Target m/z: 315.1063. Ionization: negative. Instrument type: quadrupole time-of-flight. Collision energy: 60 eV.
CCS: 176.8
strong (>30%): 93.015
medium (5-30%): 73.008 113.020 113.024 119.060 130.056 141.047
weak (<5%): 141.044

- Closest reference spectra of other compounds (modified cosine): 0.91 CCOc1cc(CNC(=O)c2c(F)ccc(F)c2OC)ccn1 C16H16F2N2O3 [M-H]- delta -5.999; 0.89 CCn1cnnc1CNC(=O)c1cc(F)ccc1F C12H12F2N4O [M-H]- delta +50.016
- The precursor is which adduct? [M-H]-
- Possible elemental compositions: C16H14F2N4O (0.0 ppm), C9H22FN4O3PS (+0.5 ppm), C11H14F6N4 (+4.1 ppm), C8H21FN6O2S2 (-5.0 ppm); 57 CHNOPSFCl formulas within 10 ppm
- Which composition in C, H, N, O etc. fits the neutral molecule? C16H14F2N4O
- Interpreted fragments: 141.044 C9H5N2-; 113.020 C6H3F2-; 93.015 C6H2F-; 73.008 C6H-
- DBE: 11
- Tentative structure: OCc1cn(-c2ccc(NCc3ccc(F)c(F)c3)cc2)nn1
